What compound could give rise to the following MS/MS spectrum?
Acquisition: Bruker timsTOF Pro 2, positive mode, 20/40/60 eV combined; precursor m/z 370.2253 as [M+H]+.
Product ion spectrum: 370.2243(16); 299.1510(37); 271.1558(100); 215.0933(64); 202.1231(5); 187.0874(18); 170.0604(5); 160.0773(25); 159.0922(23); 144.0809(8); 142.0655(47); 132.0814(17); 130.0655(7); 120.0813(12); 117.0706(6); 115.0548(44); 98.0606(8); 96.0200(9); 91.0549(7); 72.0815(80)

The [M+H]+ assignment implies a neutral mass of 370.2253 - 1.0073 = 369.2180 Da.
Formula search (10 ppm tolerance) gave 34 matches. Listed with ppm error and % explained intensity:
C20H27N5O2 +4.2 ppm, 95%
C20H35NOS2 +5.5 ppm, 63%
C15H28ClN9 +6.5 ppm, 89%
C19H31NO6 +7.8 ppm, 63%
Top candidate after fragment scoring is C20H27N5O2 at +4.2 ppm with RDBE 10.
My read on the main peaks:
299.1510 C16H19N4O2+, loss of pyrrolidine (C4H9N)
271.1558 C15H19N4O+, loss of C5H9NO
215.0933 C11H11N4O+, loss of C9H17NO
160.0773 C10H10NO+, loss of C10H18N4O
142.0655 C10H8N+, loss of C10H20N4O2
115.0548 C9H7+, loss of C11H21N5O2
72.0815 C4H10N+, loss of C16H18N4O2
Candidate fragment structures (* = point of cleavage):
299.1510 *C(=O)C(Cc1ccccc1)NC(=O)c1cn(C(C)(C)C)nn1
271.1558 *C(Cc1ccccc1)NC(=O)c1cn(C(C)(C)C)nn1
215.0933 *C(Cc1ccccc1)NC(=O)c1cn(*)nn1
72.0815 *N1CCCC1
Structure: CC(C)(C)n1cc(C(=O)NC(Cc2ccccc2)C(=O)N2CCCC2)nn1 (C20H27N5O2).
